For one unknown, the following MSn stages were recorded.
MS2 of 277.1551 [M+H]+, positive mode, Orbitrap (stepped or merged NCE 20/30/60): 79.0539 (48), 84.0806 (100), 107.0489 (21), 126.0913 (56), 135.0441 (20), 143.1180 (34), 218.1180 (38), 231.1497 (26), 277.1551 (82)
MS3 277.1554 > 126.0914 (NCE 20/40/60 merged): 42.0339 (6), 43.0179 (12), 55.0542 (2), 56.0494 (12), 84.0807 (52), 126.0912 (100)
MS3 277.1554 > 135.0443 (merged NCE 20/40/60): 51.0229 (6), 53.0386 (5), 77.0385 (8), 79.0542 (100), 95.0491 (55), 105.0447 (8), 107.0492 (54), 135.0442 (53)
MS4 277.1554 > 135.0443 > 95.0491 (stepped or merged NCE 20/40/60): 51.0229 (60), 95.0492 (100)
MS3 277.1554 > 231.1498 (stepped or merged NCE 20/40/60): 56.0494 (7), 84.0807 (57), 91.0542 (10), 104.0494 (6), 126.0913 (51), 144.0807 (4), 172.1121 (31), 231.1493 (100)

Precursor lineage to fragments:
C15H21N2O3+ -(C8H9NO2)-> C7H12NO+
C15H21N2O3+ -(C7H14N2O)-> C8H7O2+ -(C2O)-> C6H7O+
C15H21N2O3+ -(CH2O2)-> C14H19N2O+
FORMULA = C15H20N2O3
SMILES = CC(=O)NC1CCCN(C(C(=O)O)c2ccccc2)C1
NAME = 2-(3-acetamidopiperidin-1-yl)-2-phenylacetic acid
